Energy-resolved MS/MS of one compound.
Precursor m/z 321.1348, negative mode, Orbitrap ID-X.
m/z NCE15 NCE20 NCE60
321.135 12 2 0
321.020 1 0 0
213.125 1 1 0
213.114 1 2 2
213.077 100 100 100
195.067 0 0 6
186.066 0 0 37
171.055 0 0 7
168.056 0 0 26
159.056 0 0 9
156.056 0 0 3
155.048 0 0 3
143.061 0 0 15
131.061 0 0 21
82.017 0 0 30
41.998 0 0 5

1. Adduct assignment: [M-H]-
2. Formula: C18H18N4O2
3. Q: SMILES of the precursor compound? CC(Cc1ccco1)N1CC(O)=C(c2nc3ccccc3[nH]2)C1=N
